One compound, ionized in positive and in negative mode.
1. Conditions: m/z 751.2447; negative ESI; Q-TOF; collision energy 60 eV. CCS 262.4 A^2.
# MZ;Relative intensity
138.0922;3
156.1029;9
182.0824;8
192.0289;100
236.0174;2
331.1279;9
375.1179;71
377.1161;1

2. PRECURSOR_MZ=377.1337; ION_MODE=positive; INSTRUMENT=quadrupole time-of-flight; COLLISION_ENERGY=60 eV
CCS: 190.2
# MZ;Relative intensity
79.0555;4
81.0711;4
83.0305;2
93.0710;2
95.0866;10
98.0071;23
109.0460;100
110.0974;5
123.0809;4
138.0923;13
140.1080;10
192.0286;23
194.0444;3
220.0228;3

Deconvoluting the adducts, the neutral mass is 376.1260 from 751.2447 as [2M-H]-; 376.1264 from 377.1337 as [M+H]+.
Give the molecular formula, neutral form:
C19H21FN2O3S
Fragment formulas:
from the [M+H]+ precursor, 192.0286 C10H7FNS+, 140.1080 C8H14NO+, 110.0974 C7H12N+, 109.0460 C7H6F+, 95.0866 C7H11+
Q: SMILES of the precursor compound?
O=C(O)CCC1CCCCN1C(=O)c1cnc(Cc2ccc(F)cc2)s1
